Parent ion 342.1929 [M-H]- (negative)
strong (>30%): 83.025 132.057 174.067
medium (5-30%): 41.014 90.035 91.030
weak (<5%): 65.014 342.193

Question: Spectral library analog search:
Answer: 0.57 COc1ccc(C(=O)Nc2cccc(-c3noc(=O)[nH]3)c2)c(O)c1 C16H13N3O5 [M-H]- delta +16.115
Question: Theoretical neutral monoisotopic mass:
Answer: 343.2008
Question: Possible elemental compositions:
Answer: C10H29N7O4S (0.0 ppm), C18H25N5O2 (-1.9 ppm), C13H25F4N5O (+1.9 ppm), C12H30ClN5O4 (+4.5 ppm), C13H28F3N5S (-4.6 ppm); 15 CHNOPSFCl formulas within 5 ppm
Question: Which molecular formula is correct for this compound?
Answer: C18H25N5O2
Question: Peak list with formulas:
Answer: 174.067 C9H8N3O-, 132.057 C7H6N3-, 83.025 C3H3N2O-
Question: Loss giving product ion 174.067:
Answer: C9H16N2O
Question: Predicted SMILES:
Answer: Cc1nc(-c2cccc(NC(=O)NCCC3CCN(C)CC3)c2)no1
Question: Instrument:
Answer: Orbitrap ID-X, MSn scans merged into one pseudo-MS2
Question: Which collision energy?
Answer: stepped or merged NCE 20/30/40/60
